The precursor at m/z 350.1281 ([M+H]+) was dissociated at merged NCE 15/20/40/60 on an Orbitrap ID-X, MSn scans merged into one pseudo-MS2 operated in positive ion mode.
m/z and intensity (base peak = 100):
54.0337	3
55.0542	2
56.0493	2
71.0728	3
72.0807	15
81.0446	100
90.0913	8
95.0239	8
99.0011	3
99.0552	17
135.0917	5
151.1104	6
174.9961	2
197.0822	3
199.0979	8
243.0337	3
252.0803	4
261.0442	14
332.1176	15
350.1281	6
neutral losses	H2O (water) to 332.1176
formula	C15H19N5O3S
groups	alcohol; aniline nitrogen; nitrile; sulfonamide; benzene ring; pyrazole
smiles	CC(C)(O)CNS(=O)(=O)c1ccc(C#N)cc1NCc1ccn[nH]1
